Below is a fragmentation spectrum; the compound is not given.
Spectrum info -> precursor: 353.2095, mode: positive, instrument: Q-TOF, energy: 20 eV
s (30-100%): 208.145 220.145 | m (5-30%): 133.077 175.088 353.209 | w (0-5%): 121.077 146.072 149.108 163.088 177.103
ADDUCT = [M+H]+
FORMULA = C19H24N6O
GROUPS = lactam, aniline nitrogen, nitrile, pyridine, pyrazole
SMILES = CCN1C(=O)CCC(CNc2nccc(C)c2C#N)C1c1cnn(C)c1
